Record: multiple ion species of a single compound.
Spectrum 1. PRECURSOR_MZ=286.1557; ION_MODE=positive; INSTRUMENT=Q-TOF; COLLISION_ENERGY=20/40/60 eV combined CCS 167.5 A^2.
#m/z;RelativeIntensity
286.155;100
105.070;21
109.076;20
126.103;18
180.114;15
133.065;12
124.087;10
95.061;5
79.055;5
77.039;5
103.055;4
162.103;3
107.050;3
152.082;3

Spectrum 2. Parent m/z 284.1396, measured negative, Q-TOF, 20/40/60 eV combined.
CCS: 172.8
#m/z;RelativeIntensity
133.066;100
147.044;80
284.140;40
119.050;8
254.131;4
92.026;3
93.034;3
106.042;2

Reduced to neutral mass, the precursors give 285.1484 from 286.1557 as [M+H]+; 285.1469 from 284.1396 as [M-H]-.
Formula: C16H19N3O2
Fragments: from the [M-H]- precursor, 254.131 C15H16N3O-, 147.044 C9H7O2-, 133.066 C9H9O-, 119.050 C8H7O-
Smiles: Cc1nn(C)c(C)c1NC(=O)C1COc2ccccc2C1
